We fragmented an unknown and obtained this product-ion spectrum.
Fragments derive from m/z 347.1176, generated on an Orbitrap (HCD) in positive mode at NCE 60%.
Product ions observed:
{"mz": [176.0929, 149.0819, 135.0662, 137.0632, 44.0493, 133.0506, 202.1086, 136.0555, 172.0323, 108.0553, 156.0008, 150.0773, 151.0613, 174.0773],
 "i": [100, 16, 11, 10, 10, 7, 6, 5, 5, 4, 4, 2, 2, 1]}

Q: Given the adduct [M+H]+, what is the neutral mass? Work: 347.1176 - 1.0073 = 346.1103 Da.
formula_candidates=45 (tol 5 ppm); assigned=C16H16ClFN6; error=-1.7 ppm; rdbe=11
Sub-formulas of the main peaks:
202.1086 C10H12N5+, loss of C6H5ClFN
176.0929 C8H10N5+, loss of C8H7ClFN
135.0662 C6H7N4+, loss of C10H10ClFN2
133.0506 C6H5N4+, loss of C10H12ClFN2
44.0493 C2H6N+, loss of C14H11ClFN5
Substructure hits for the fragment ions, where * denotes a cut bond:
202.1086 *CCN(CC*)c1ncnc2c1ncn2C
135.0662 *c1ncnc2c1ncn2C
133.0506 *c1ncnc2c1ncn2C
Identified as 6-[4-(3-chloro-4-fluorophenyl)piperazin-1-yl]-9-methyl-9H-purine (C16H16ClFN6); SMILES: Cn1cnc2c(N3CCN(c4ccc(F)c(Cl)c4)CC3)ncnc21
